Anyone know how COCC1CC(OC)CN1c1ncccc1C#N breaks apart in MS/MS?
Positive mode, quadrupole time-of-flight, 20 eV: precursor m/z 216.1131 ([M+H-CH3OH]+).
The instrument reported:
| m/z | rel. int. | ion |
|---|---|---|
| 71.0489 | 9 | C4H7O+ |
| 97.0646 | 4 | C6H9O+ |
| 144.0565 | 19 | C8H6N3+ |
| 157.0763 | 3 | C10H9N2+ |
| 183.0808 | 6 | C11H9N3+ |
| 184.0876 | 61 | C11H10N3+ |
| 216.1139 | 100 | C12H14N3O+ |
